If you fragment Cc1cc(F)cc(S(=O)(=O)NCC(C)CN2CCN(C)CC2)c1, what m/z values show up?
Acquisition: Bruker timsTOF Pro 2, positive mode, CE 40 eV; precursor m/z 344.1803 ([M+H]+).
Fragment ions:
70.0659:7% "C4H8N+";98.0846:13% "C5H10N2+";101.1081:17% "C5H13N2+";109.0454:85% "C7H6F+";113.1080:27% "C6H13N2+"
137.0515:5%;155.1551:7% "C9H19N2+";173.0072:100% "C7H6FO2S+";202.0341:32% "C8H9FNO2S+";244.0807:15% "C11H15FNO2S+"
287.1230:30% "C13H20FN2O2S+";344.1803:72% "C16H27FN3O2S+"
CCS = 179.9
